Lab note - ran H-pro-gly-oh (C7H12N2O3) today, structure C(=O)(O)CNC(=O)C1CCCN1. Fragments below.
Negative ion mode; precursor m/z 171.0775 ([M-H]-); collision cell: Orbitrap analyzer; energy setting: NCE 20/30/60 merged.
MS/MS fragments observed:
intense at m/z 127.0874 [C6H11N2O-]; 171.0774 [C7H11N2O3-].
moderate at m/z 58.0294 [C2H4NO-]; 74.0243 [C2H4NO2-]; 99.0560 [C4H7N2O-]; 125.0716 [C6H9N2O-].
